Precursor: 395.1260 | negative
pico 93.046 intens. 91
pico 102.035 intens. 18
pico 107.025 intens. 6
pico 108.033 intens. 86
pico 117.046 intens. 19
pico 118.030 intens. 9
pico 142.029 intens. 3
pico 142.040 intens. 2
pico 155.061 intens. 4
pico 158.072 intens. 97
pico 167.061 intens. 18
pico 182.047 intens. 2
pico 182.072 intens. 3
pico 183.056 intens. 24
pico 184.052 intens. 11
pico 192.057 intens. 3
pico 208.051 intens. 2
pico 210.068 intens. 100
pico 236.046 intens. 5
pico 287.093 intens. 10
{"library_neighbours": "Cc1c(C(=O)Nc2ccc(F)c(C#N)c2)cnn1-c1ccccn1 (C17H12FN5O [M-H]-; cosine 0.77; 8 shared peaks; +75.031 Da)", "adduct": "[M-H]-", "formula": "C22H16N6O2", "groups": "amide; nitrile; benzene ring; pyridine; pyrazole", "smiles": "Cc1c(C(=O)Nc2ccc(Oc3cccc(C#N)c3)nc2)cnn1-c1ccccn1", "instrument": "Bruker timsTOF Pro 2", "collision_energy": "40 eV", "ccs": "208.1"}
